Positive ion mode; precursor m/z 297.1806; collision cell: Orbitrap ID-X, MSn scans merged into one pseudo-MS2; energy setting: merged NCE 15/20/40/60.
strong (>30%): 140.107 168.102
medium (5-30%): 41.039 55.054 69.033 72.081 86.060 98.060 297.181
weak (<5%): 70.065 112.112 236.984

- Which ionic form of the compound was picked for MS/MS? [M+H]+
- Which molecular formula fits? C15H24N2O4
- Suggested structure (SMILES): CC(C)C(C(=O)N1CC2COCC(C1)O2)N1CCCC1=O
